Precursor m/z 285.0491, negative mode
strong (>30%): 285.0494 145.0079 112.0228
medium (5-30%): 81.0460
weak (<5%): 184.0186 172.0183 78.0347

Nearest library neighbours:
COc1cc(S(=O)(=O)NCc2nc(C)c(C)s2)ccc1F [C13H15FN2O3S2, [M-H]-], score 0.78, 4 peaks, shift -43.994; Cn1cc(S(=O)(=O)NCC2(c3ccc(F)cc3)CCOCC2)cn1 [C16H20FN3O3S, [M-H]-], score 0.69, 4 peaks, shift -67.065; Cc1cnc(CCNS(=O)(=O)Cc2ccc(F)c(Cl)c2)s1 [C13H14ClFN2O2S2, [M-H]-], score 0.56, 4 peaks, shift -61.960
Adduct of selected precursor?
[M-H]-
Chemical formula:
C10H14N4O2S2
Q: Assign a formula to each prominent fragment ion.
145.0079 C4H5N2O2S-; 112.0228 C5H6NS-; 81.0460 C4H5N2-
Which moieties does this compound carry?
sulfonamide, pyrazole, thiazole
Give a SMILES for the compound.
Cc1nc(CNS(=O)(=O)c2cnn(C)c2)sc1C
Proposed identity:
N-[(4,5-dimethyl-1,3-thiazol-2-yl)methyl]-1-methyl-1H-pyrazole-4-sulfonamide
MS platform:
Bruker timsTOF Pro 2
Energy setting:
20 eV
CCS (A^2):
168.5
